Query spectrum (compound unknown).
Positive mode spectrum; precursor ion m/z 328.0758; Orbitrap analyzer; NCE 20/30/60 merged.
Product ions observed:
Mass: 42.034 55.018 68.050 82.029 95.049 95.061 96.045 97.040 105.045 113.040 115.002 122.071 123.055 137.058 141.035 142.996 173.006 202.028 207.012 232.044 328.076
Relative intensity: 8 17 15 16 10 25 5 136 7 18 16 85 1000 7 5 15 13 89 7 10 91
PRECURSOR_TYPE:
[M+H]+
Calculated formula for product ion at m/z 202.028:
C6H8N3O3S+
Fragment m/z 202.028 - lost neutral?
C7H7FO
Formula:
C13H14FN3O4S
Translate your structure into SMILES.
COc1ccc(F)cc1S(=O)(=O)NCCn1ncccc1=O
